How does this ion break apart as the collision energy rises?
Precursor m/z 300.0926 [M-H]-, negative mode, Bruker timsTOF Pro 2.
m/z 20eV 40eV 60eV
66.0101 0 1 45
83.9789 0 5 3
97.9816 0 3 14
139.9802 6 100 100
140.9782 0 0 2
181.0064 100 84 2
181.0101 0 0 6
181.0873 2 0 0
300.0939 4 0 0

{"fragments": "181.0064 C5H3N5OS-", "formula": "C14H15N5OS", "name": "6-methyl-3-{[1-(3-methylphenyl)ethyl]sulfanyl}-[1,2,4]triazolo[4,3-b][1,2,4]triazin-7-ol", "smiles": "Cc1cccc(C(C)Sc2nnc3nc(O)c(C)nn23)c1"}
